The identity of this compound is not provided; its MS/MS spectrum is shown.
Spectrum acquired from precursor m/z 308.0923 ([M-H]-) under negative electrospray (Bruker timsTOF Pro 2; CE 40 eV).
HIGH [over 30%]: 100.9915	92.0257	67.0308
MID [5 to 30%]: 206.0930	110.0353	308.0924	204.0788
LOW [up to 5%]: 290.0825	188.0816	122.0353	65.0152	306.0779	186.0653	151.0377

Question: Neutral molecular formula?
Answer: C13H16ClN5O2
Question: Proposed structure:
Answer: O=C(NC1CC(Cn2cc(Cl)cn2)CC1O)c1cn[nH]c1
